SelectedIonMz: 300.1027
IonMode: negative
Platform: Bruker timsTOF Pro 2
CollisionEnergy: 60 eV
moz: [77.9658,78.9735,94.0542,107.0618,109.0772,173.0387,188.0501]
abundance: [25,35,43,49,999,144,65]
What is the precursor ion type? [M-H]-
Proposed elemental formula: C12H19N3O4S
Name: rac-(3R,4R)-4-methyl-1-[(1,3,5-trimethyl-1H-pyrazol-4-yl)sulfonyl]pyrrolidine-3-carboxylic acid
Proposed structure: Cc1nn(C)c(C)c1S(=O)(=O)N1CC(C)C(C(=O)O)C1
